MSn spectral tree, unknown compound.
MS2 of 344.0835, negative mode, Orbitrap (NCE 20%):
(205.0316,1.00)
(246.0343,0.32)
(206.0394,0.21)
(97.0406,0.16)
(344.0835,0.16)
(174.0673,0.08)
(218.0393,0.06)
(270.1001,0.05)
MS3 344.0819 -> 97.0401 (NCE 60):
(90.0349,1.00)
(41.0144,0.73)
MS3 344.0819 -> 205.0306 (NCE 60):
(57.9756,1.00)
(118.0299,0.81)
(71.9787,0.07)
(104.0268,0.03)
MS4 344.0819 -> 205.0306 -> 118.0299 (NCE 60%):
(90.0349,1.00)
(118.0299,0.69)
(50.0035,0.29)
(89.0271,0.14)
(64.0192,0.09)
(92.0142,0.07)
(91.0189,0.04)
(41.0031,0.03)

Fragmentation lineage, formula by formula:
C15H14N5O3S- -(C11H9N3O2S)-> C4H5N2O-
adduct	[M-H]-
formula	C15H15N5O3S
smiles	Cc1cc(NC(=O)CSc2nnc(-c3ccc(O)cc3)n2C)no1
